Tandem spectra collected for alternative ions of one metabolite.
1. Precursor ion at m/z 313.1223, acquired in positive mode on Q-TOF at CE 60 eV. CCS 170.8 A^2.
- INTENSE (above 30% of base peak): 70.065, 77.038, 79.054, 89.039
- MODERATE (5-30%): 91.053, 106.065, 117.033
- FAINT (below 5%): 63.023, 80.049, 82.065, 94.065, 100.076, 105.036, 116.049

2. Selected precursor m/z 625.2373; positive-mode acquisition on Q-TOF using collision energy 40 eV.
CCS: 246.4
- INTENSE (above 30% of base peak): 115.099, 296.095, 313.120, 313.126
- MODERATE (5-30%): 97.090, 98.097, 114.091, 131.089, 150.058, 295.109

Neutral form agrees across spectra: 312.1150 from 313.1223 as [M+H]+, 312.1150 from 625.2373 as [2M+H]+.
Formula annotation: C14H20N2O4S. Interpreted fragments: from the [2M+H]+ precursor, 296.095 C14H18NO4S+; 150.058 C5H12NO2S+; 114.091 C6H12NO+; 98.097 C6H12N+; 97.090 C6H11N+. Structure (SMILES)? Cc1ccc(S(=O)(=O)N2CC(C)OC(C)C2)cc1C(N)=O.
